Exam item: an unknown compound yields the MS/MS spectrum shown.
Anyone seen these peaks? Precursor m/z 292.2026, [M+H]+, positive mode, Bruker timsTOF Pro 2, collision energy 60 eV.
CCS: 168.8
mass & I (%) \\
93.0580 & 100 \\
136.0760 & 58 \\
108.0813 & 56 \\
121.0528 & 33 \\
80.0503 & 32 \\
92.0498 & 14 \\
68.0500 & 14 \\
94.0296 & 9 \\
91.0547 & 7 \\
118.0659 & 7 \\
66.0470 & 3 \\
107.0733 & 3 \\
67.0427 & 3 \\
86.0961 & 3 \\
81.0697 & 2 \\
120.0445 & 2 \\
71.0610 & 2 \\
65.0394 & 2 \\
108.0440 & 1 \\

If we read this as [M+H]+, the neutral should be 292.2026 - 1.0073 = 291.1953 Da.
8 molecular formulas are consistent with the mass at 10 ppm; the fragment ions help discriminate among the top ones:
C9H25N9S -0.1 ppm, 63%
C16H25N3O2 +2.2 ppm, 100%
C9H22FN9O +7.5 ppm, 72%
We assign C16H25N3O2, which fits the MS/MS peaks best (+2.2 ppm; RDBE = 6).
Peak-by-peak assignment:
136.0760 C8H10NO+, loss of C8H16N2O
121.0528 C7H7NO+, loss of C9H19N2O
108.0813 C7H10N+, loss of C9H16N2O2
93.0580 C6H7N+, loss of C10H19N2O2
92.0498 C6H6N+, loss of C10H20N2O2
80.0503 C5H6N+, loss of C11H20N2O2
68.0500 C4H6N+, loss of C12H20N2O2
All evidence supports C16H25N3O2 with the connectivity CC(C)CC1C(=O)NCCN1C(=O)c1cc[nH]c1C(C)C.
